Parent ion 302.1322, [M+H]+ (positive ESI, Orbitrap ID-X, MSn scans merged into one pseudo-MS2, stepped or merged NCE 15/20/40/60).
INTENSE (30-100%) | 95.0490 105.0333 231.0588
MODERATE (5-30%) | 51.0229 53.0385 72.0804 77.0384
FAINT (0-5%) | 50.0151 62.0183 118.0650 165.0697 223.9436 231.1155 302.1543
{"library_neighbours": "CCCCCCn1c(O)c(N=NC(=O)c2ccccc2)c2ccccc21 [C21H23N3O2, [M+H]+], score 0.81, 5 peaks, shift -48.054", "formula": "C16H19N3OS", "precursor_ion": "C16H20N3OS+", "diagnostic_ions": "105.0333 = benzoyl, 77.0384 = phenyl", "smiles": "Cc1nc(NC(=O)c2ccccc2)sc1CN1CCCC1"}
